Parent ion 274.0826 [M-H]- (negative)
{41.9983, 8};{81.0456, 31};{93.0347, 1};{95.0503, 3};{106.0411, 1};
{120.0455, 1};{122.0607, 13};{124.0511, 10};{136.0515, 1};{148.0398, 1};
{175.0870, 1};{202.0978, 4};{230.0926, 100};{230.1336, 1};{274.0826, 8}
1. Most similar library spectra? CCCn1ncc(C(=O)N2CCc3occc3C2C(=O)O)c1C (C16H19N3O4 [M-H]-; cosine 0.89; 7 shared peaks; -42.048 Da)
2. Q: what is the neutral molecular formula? C13H13N3O4
3. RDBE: 9
4. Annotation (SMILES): Cc1ncc(C(=O)N2CCc3occc3C2C(=O)O)[nH]1
5. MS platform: Orbitrap ID-X
6. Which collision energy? merged NCE 20/30/60
